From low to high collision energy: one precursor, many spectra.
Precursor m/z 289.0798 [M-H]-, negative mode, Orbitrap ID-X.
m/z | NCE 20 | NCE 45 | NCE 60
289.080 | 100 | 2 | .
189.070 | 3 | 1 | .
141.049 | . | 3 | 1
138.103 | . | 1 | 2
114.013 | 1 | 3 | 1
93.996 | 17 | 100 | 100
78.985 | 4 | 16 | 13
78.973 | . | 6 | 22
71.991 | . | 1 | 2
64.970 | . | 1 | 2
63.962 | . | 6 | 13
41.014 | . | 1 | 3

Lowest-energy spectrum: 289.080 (C10H17N4O2S2-) on top. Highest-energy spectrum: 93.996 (CH4NO2S-) on top.
Give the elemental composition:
C10H18N4O2S2
Canonical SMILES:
Cc1nsc(N2CCCCC2CNS(C)(=O)=O)n1
